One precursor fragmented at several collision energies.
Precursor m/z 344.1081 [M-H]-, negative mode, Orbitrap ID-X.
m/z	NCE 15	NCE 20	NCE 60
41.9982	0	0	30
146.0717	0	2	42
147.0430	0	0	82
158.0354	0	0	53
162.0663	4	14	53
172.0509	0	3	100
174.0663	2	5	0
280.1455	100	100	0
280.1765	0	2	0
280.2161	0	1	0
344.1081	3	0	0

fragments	280.1455 C17H18N3O-, 146.0717 C8H8N3-, 41.9982 CNO-
formula	C17H19N3O3S
smiles	CC(C(=O)Nc1ccc2c(c1)N(C)S(=O)(=O)N2C)c1ccccc1
